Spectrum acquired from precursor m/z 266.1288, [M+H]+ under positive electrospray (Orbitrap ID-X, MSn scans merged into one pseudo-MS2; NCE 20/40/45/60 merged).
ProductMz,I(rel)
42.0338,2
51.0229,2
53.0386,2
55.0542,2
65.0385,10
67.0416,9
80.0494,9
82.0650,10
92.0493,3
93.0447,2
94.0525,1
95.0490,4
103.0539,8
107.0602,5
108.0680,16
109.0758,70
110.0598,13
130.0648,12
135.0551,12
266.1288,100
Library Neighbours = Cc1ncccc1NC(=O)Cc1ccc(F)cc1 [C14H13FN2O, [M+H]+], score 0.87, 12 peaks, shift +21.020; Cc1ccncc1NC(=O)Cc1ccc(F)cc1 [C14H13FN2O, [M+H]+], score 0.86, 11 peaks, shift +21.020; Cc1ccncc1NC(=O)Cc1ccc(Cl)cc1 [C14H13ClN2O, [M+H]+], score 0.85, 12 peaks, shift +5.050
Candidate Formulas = C16H15N3O (0.0 ppm), C8H19N5O3S (+2.5 ppm), C11H15F4N3 (+5.0 ppm); 6 CHNOPSFCl formulas within 5 ppm
Formula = C16H15N3O
Smiles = Cc1ccncc1NC(=O)C(C)c1cccc(C#N)c1
